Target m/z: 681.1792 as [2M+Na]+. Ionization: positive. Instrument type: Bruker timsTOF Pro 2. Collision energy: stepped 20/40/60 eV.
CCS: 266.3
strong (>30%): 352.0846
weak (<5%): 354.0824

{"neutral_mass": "329.0946", "formula": "C15H15N5O2S"}
